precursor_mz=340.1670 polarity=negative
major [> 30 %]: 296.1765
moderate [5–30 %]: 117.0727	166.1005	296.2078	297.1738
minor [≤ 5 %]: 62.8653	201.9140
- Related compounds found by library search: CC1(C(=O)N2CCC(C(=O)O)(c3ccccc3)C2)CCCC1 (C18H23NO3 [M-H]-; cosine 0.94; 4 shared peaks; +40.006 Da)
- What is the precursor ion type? [M-H]-
- Molecule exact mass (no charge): 341.1739
- Which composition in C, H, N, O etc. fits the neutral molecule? C19H23N3O3
- Annotated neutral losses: CO2 (carbon dioxide) to 296.1765
- Substructures: carboxylic acid, amide, benzene ring, pyrrolidine, pyrazole
- Top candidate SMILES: CCn1nc(C)c(C(=O)N2CCC(C(=O)O)(c3ccccc3)C2)c1C
- Instrument: Bruker timsTOF Pro 2
- Collision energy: 20 eV
- CCS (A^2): 260.1
